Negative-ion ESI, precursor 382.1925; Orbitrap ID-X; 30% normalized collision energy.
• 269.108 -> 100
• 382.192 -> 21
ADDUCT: [M-H]-
FORMULA: C22H26FN3O2
CLASS: Phenylpyridines
NAME: Losmapimod
SMILES: Cc1c(F)cc(C(=O)NC2CC2)cc1-c1ccc(C(=O)NCC(C)(C)C)cn1
